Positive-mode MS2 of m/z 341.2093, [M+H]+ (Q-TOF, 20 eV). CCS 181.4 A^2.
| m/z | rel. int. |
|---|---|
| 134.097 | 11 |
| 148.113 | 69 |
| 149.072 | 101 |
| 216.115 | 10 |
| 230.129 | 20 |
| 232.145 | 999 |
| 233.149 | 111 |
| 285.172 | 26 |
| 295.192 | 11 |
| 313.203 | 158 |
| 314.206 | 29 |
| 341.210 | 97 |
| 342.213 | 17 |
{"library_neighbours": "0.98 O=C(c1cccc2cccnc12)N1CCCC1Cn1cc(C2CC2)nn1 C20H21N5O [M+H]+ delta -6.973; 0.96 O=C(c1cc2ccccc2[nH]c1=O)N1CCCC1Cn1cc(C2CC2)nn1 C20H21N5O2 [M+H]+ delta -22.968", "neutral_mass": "340.2012", "formula": "C18H24N6O", "smiles": "O=C(c1cn2c(n1)CCCC2)N1CCCC1Cn1cc(C2CC2)nn1"}
